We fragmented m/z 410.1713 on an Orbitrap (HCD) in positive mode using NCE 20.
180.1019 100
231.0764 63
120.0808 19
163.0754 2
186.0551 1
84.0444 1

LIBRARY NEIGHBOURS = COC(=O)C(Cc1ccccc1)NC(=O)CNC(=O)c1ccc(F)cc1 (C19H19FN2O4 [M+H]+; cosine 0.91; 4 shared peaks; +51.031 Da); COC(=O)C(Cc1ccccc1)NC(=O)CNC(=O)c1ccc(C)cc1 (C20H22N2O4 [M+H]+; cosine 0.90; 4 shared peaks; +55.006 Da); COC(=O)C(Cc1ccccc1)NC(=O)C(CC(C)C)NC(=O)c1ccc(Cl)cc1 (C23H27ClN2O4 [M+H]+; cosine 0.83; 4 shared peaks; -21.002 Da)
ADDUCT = [M+H]+
FORMULA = C22H23N3O5
CLASS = Amino acids, peptides, and analogues
SMILES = O(C)C(=O)C(Cc1ccccc1)NC(=O)CCC1NC(=O)c2ccccc2NC1=O
